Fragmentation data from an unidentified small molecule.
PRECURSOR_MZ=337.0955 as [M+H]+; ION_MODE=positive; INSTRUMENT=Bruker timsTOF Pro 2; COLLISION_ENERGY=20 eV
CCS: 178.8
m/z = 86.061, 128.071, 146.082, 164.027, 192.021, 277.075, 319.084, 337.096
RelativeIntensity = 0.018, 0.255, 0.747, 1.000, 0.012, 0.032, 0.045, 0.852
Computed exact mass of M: 336.0877. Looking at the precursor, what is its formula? C16H18ClN2O4+. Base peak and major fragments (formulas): 164.027 C9H7ClN+; 146.082 C6H12NO3+; 128.071 C6H10NO2+. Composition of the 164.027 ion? C9H7ClN+. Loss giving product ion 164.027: C7H11NO4. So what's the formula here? C16H17ClN2O4. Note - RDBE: 9. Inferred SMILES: O=C(O)CC1CN(C(=O)Cc2c[nH]c3cc(Cl)ccc23)CCO1. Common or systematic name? 2-{4-[2-(6-chloro-1H-indol-3-yl)acetyl]morpholin-2-yl}acetic acid.
